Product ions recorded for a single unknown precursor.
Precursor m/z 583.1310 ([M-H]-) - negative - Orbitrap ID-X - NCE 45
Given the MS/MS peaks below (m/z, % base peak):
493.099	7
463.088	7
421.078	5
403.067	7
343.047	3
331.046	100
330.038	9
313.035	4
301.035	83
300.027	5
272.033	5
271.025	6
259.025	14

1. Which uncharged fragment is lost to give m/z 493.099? C3H6O3
2. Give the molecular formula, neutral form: C25H28O16
3. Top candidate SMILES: O=c1c2cc(OC3OC(CO)C(O)C(O)C3O)c(O)cc2oc2cc(O)c(C3OC(CO)C(O)C(O)C3O)c(O)c12
4. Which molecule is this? Neomangiferin
